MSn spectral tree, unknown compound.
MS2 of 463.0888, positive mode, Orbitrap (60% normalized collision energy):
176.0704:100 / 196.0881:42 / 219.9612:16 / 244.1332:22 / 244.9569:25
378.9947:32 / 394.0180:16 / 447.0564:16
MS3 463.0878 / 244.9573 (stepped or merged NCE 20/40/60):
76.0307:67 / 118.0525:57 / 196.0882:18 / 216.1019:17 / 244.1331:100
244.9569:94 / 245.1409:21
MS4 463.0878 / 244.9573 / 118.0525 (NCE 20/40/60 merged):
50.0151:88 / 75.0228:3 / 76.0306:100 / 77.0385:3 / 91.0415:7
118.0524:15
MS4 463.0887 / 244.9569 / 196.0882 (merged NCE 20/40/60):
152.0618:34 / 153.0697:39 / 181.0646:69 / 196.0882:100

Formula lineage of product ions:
C21H24IN2O2+, minus C14H18O2 gives C7H6IN2+, minus I gives C7H6N2+
ADDUCT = [M+H]+
FORMULA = C21H23IN2O2
NAME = N-(6,7-dimethoxy-3,4-dihydrospiro[isoquinoline-3,1'-cyclopentane]-1(2H)-ylidene)-4-iodoaniline
SMILES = COc1cc2c(cc1OC)C(Nc1ccc(I)cc1)=NC1(CCCC1)C2
